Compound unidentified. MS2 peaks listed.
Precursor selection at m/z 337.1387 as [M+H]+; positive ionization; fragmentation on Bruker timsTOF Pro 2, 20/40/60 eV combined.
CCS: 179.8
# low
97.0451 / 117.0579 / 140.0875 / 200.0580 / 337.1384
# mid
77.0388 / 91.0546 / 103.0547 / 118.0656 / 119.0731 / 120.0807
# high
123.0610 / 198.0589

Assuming [M+H]+, what neutral mass results? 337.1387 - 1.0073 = 336.1314 Da.
Elemental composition C17H21FN2O2S (+1.9 ppm, RDBE 8), picked from 65 formulas within 10 ppm.
Given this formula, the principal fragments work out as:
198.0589 C9H12NO2S+, loss of C8H10FN
123.0610 C8H8F+, loss of C9H14N2O2S
119.0731 C8H9N+, loss of C9H13FNO2S
118.0656 C8H8N+, loss of C9H14FNO2S
91.0546 C7H7+, loss of C10H15FN2O2S; benzyl/tropylium
Possible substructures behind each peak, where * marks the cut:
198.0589 *C(C)c1cccc(NS(C)(=O)=O)c1
123.0610 *Cc1ccc(F)cc1C
91.0546 *c1ccc(*)c(C)c1
Top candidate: N-[3-(1-{[(4-fluoro-2-methylphenyl)methyl]amino}ethyl)phenyl]methanesulfonamide, C17H21FN2O2S, SMILES Cc1cc(F)ccc1CNC(C)c1cccc(NS(C)(=O)=O)c1
